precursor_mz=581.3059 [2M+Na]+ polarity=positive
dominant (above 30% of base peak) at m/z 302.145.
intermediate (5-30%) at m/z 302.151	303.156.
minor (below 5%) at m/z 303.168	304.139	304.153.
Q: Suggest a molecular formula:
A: C14H21N3O3
Q: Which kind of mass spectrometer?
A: Bruker timsTOF Pro 2
Q: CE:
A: 40 eV
Q: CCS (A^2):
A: 233.1
